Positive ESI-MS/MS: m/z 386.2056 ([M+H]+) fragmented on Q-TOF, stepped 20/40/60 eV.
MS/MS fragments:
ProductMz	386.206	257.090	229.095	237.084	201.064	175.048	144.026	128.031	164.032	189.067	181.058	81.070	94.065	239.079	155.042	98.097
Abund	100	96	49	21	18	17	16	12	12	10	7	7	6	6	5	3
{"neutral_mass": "385.1977", "formula": "C19H26F3N3O2", "groups": "amide; methoxy; pyridine; piperidine; trifluoromethyl", "smiles": "COC1CCCCC1NC(=O)C1CCCN(c2ncccc2C(F)(F)F)C1"}
